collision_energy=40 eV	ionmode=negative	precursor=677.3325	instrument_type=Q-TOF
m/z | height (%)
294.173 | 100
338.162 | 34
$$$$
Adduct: [2M-H]-
Formula: C18H21N5O2
Fragments: 338.162 C18H20N5O2-; 294.173 C17H20N5-
Rdbe: 11
Groups: carboxylic acid, pyridine, pyrazole
Smiles: CCCn1nccc1C=Cc1cc(C(=O)O)c2cnn(C(C)C)c2n1
Name: 1-(propan-2-yl)-6-[2-(1-propyl-1H-pyrazol-5-yl)ethenyl]-1H-pyrazolo[3,4-b]pyridine-4-carboxylic acid
